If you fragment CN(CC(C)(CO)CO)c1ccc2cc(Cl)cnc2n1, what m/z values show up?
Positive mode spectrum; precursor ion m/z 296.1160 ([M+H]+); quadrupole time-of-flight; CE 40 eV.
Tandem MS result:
178.0293 8
179.0345 15
180.0312 9
192.0326 8
194.0485 66
206.0486 100
230.0483 9
260.0942 10
278.1062 27
CCS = 164.3
